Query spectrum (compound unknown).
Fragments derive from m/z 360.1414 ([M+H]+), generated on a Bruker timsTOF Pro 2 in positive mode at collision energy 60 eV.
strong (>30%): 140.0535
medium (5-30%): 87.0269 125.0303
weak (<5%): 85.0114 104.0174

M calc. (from [M+H]+): 360.1414 - 1.0073 = 359.1341 Da
Accurate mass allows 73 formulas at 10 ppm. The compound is C15H25N3O3S2 (+1.1 ppm, 5 rings plus double bonds).
The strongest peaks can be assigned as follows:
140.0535 C7H10NS+, loss of C8H16N2O3S
125.0303 C6H7NS+, loss of C9H19N2O3S
87.0269 C4H7S+, loss of C11H19N3O3S
85.0114 C4H5S+, loss of C11H21N3O3S
Likely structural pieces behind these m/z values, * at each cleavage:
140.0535 *C(C)c1ncc(CC)s1
Spectrum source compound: CCc1cnc(C(C)NC(=O)N2CCC(C)(C)S(=O)(=O)CC2)s1, C15H25N3O3S2.
